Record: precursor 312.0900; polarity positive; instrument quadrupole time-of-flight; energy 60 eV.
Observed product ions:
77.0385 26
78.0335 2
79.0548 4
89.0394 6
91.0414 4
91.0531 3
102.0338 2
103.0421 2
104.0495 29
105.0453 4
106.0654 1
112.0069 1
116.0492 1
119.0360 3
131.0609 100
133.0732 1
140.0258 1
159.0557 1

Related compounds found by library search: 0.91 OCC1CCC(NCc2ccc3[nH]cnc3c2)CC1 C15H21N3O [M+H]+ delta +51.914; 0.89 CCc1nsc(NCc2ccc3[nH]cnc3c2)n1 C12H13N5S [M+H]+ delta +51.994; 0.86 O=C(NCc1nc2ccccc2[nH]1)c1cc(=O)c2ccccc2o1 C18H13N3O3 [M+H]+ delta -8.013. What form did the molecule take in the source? [M+H-H2O]+. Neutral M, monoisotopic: 329.0931. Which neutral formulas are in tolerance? C17H16ClN3O2 (+0.6 ppm), C12H13F2N5O4 (-0.8 ppm), C12H19ClF3N3S (-2.3 ppm), C11H17F2NO8 (+3.2 ppm); 60 CHNOPSFCl formulas within 10 ppm. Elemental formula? C17H16ClN3O2. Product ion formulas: 131.0609 C8H7N2+; 104.0495 C7H6N+; 91.0414 C6H5N+; 89.0394 C7H5+; 79.0548 C6H7+; 77.0385 C6H5+. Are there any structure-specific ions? 91.0531 = benzyl/tropylium, 77.0385 = phenyl. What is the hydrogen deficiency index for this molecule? 11. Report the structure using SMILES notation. Cc1ccccc1-c1nnc(CNc2cc(CO)ccc2Cl)o1.
